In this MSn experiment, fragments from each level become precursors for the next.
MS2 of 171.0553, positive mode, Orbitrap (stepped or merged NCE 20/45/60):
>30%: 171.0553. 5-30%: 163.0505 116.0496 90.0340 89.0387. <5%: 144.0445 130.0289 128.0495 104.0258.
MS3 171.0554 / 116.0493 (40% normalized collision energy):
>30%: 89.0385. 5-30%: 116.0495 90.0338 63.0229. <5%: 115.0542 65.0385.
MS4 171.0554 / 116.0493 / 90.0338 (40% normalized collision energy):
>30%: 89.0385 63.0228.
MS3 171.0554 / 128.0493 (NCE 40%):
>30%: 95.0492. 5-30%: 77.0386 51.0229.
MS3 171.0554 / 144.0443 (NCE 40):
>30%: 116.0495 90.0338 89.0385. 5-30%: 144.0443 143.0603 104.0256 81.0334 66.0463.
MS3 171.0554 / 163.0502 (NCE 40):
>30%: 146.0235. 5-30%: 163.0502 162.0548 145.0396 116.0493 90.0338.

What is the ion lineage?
C10H7N2O+, minus C2HNO gives C8H6N+, minus C2H2 gives C6H4N+
C10H7N2O+, minus CHNO gives C9H6N+
C10H7N2O+, minus CHN gives C9H6NO+
Which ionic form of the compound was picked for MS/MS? [M+H-H2O]+
Elemental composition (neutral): C10H8N2O2
Name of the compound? 2-(1H-pyrazol-1-yl)benzoic acid
What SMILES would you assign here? c1ccnn1-c1ccccc1C(=O)O
